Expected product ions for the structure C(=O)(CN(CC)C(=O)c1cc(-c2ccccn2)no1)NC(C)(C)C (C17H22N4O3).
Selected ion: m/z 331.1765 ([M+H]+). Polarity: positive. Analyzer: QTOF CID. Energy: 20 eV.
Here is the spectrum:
MZ  INTENSITY
93.011  56
99.008  56
102.070  56
129.000  53
133.018  48
230.093  1000
258.092  421
